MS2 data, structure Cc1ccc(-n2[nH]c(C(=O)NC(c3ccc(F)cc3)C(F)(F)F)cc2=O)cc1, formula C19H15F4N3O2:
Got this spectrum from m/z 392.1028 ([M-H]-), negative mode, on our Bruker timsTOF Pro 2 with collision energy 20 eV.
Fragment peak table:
```
mz[199.0316]=10
mz[211.0518]=14 <C12H7N2O2->
mz[219.0367]=11
mz[304.0891]=4 <C18H11FN3O->
mz[308.1009]=3 <C18H12F2N3->
mz[324.0961]=5
mz[332.0855]=17 <C19H11FN3O2->
mz[352.0907]=51 <C19H12F2N3O2->
mz[372.0968]=14 <C19H13F3N3O2->
mz[392.1033]=100 <C19H14F4N3O2->
```
CCS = 192.6
